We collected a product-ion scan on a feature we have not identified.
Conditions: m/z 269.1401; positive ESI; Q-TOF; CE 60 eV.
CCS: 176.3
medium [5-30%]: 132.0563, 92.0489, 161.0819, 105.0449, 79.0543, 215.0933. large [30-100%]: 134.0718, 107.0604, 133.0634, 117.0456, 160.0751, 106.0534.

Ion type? [M+H]+
Precursor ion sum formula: C15H17N4O+
State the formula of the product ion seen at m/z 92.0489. C6H6N+
The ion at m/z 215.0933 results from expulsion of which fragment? C4H6
Determine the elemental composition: C15H16N4O
Translate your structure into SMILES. c1ncn(-c2ccc(NC(=O)C3CC=CCC3)cc2)n1
